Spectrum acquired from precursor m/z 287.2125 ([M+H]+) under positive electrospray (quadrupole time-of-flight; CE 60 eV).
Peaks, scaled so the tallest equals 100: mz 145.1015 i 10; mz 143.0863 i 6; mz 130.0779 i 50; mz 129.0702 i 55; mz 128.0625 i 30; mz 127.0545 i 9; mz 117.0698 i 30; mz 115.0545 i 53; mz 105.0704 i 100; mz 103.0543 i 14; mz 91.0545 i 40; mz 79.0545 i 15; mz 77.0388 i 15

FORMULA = C18H26N2O
SMILES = CNCCC(=O)N(C1CC1)C1CC(c2ccccc2C)C1
